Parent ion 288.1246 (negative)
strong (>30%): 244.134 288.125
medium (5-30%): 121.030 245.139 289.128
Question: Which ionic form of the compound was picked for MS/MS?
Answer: [M-H]-
Question: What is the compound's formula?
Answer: C16H19NO4
Question: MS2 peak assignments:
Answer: 244.134 C15H18NO2-, 121.030 C7H5O2-
Question: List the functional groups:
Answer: carboxylic acid, amide, benzene ring, morpholine
Question: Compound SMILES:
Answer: O=C(O)c1cccc(C(=O)N2CCOC3CCCCC32)c1
Question: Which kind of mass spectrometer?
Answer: Bruker timsTOF Pro 2
Question: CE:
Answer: 20 eV
Question: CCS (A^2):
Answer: 176.6
